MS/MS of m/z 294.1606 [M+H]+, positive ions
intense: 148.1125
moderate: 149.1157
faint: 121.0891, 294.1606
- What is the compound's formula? C18H19N3O
- Major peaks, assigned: 148.1125 C10H14N+
- Structure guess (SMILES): Cc1cccc(NC(C)C(=O)Nc2cccc(C#N)c2)c1C
- Instrument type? Bruker timsTOF Pro 2
- CE: 20 eV
- CCS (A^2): 179.4
